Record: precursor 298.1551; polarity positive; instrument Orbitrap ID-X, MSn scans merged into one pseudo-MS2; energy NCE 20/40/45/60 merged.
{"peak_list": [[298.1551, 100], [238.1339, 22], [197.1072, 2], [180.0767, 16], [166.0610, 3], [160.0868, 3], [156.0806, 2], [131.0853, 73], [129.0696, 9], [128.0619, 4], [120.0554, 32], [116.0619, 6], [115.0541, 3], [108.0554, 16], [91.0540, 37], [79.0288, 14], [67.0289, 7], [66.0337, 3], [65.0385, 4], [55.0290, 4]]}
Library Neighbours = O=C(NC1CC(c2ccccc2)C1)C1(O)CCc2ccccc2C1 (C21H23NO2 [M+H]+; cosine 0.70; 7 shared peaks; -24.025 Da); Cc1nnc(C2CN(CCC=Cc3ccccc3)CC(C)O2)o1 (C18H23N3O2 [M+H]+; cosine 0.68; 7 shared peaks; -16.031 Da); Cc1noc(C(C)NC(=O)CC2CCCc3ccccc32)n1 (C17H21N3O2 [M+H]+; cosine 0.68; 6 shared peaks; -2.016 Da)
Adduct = [M+H]+
Formula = C17H19N3O2
Fragments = 238.1339 C15H16N3+; 180.0767 C8H10N3O2+; 131.0853 C10H11+; 129.0696 C10H9+; 120.0554 C6H6N3+; 116.0619 C9H8+; 108.0554 C5H6N3+; 91.0540 C7H7+
Diagnostic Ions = 91.0540 = benzyl/tropylium
Groups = ester; methoxy; benzene ring; pyrrolidine; pyrimidine
Smiles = COC(=O)c1cc(C)nc(N2CCC(c3ccccc3)C2)n1
